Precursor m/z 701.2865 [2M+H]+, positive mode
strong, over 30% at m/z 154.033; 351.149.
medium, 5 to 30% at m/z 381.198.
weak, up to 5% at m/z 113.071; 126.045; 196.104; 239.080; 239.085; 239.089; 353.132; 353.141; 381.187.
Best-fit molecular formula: C16H22N4O3S. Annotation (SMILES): CC(C)c1nnc(C2COCCN2C(=O)c2cnc(C(C)C)s2)o1. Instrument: Bruker timsTOF Pro 2. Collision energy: stepped 20/40/60 eV. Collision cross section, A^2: 256.8.
